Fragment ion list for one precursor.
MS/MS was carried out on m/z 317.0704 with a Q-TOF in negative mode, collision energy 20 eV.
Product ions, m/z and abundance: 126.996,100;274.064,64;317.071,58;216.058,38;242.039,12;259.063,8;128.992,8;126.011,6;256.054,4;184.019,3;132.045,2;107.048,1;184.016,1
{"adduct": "[M-H]-", "neutral_mass": "318.0771", "formula": "C16H15ClN2O3", "smiles": "NC(=O)Cc1ccccc1NC(=O)COc1ccc(Cl)cc1"}
